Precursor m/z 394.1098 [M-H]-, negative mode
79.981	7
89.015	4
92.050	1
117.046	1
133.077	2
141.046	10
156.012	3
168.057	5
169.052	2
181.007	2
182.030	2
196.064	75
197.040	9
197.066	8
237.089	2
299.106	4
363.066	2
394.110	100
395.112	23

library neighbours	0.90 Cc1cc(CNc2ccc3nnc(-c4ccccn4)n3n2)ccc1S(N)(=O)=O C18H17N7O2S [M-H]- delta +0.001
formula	C18H17N7O2S
groups	sulfonamide; benzene ring; pyridine
smiles	CC(Nc1ccc2nnc(-c3ccccn3)n2n1)c1cccc(S(N)(=O)=O)c1
instrument	Bruker timsTOF Pro 2
collision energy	20/40/60 eV combined
ccs	187.4
